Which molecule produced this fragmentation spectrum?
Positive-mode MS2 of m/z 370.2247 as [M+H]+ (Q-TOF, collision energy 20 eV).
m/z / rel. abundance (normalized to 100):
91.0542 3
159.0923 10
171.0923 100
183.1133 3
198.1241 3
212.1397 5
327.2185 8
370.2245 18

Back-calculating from [M+H]+, 370.2247 - 1.0073 yields a neutral mass of 369.2174 Da.
Formula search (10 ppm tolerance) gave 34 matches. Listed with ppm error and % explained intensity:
C20H27N5O2 +2.6 ppm, 100%
C15H25F2N9 -7.2 ppm, 86%
C25H27N3 -8.3 ppm, 86%
C18H26F3N5 +9.2 ppm, 86%
C20H27N5O2 explains m/z 212.1397 as C10H18N3O2+, a fragment for which C25H27N3 has no subformula.
Since C20H27N5O2 explains more fragment intensity than any rival, it was chosen (+2.6 ppm, RDBE 10).
Which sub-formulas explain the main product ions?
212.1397 C10H18N3O2+, loss of C10H10N2
171.0923 C11H11N2+, loss of C9H17N3O2
159.0923 C10H11N2+, loss of C10H17N3O2
Suggested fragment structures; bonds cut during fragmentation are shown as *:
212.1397 *CNC(=O)N1CCC(N2CCOCC2)C1
171.0923 *Cc1cnn(Cc2ccccc2)c1
159.0923 *c1cnn(Cc2ccccc2)c1
The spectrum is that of N-[(1-benzyl-1H-pyrazol-4-yl)methyl]-3-(morpholin-4-yl)pyrrolidine-1-carboxamide, C20H27N5O2, SMILES O=C(NCc1cnn(Cc2ccccc2)c1)N1CCC(N2CCOCC2)C1.
